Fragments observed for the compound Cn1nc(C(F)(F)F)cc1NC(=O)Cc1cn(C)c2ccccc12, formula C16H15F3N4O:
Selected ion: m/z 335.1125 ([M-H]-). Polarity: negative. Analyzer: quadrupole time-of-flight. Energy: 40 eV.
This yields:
30-100% at m/z 164.0445 [C5H5F3N3-].
5-30% at m/z 144.0375 [C5H4F2N3-] 149.0211 155.0378 335.1140 [C16H14F3N4O-].
0-5% at m/z 150.0284 [C4H3F3N3-] 170.0611 [C11H8NO-] 176.0077 [C5HF3N3O-] 190.0228 [C6H3F3N3O-].
Ion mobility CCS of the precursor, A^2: 181.2
